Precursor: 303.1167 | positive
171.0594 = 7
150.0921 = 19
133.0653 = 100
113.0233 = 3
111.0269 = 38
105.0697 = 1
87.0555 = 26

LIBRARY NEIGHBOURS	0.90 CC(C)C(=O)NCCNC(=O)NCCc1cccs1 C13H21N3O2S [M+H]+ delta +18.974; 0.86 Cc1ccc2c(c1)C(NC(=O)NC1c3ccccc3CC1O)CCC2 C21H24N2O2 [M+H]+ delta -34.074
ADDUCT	[M+H]+
NEUTRAL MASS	302.1089
CANDIDATE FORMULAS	C16H18N2O2S (+1.7 ppm), C21H15FO (-4.2 ppm), C12H24ClFO3S (-8.1 ppm); 49 CHNOPSFCl formulas within 10 ppm
FORMULA	C16H18N2O2S
PRECURSOR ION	C16H19N2O2S+
FRAGMENTS	171.0594 C7H11N2OS+, 150.0921 C9H12NO+, 133.0653 C9H9O+, 111.0269 C6H7S+, 87.0555 C3H7N2O+
GROUPS	alcohol, urea, benzene ring, thiophene
SMILES	CC(NC(=O)NC1c2ccccc2CC1O)c1cccs1
NAME	3-[(1S,2R)-2-hydroxy-2,3-dihydro-1H-inden-1-yl]-1-[1-(thiophen-2-yl)ethyl]urea
INSTRUMENT	Bruker timsTOF Pro 2
COLLISION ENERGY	20 eV
CCS	164.3
